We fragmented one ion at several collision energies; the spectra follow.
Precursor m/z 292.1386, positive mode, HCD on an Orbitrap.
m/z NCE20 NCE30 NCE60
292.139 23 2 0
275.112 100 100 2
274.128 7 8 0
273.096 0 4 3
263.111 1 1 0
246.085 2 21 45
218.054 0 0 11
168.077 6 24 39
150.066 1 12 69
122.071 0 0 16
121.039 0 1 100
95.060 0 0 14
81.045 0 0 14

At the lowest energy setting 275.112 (C11H14F3N4O+) is the base peak; at the highest, 121.039 (C6H5N2O+) is.
1. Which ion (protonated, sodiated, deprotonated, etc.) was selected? [M+H]+
2. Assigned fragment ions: 275.112 C11H14F3N4O+, 246.085 C10H11F3N3O+, 218.054 C8H7F3N3O+, 150.066 C7H8N3O+, 122.071 C6H8N3+, 121.039 C6H5N2O+, 95.060 C5H7N2+, 81.045 C4H5N2+
3. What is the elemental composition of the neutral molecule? C11H16F3N5O
4. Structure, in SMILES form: NCCC(NC(=O)c1n[nH]c2c1CNCC2)C(F)(F)F
